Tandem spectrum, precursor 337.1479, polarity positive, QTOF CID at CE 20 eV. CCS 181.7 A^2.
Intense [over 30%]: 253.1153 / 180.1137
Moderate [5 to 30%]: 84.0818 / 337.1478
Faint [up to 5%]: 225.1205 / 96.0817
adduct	[M+H]+
formula	C16H18F2N4O2
groups	amide; tertiary amine; benzene ring; piperidine; aryl fluoride
smiles	c1(NC(=O)C2CCCCN2Cc2nc(C)no2)cc(F)cc(F)c1
